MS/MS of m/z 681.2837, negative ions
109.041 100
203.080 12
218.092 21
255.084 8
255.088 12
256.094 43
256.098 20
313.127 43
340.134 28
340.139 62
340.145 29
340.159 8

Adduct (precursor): [2M-H]-. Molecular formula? C15H18F3N5O. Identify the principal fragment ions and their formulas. 340.139 C15H17F3N5O-, 203.080 C9H10F3N2-, 109.041 C5H5N2O-. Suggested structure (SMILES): FC(F)(F)c1cc(C2CCCN(Cc3nnc(C4CC4)o3)C2)n[nH]1. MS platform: Bruker timsTOF Pro 2. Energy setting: 60 eV. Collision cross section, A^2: 243.7.
